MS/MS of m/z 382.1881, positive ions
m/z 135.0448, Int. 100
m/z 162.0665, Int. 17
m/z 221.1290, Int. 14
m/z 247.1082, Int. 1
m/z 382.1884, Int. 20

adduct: [M+H]+
neutral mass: 381.1801
formula: C20H23N5O3
fragments: 221.1290 C12H17N2O2+, 162.0665 C8H8N3O+, 135.0448 C8H7O2+
groups: amide, methoxy, urea, benzene ring, piperazine, pyrimidine
smiles: COc1ccc(C(=O)N2CCN(C(=O)Nc3cnc(C4CC4)nc3)CC2)cc1
instrument: Bruker timsTOF Pro 2
collision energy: 20 eV
ccs: 195.3
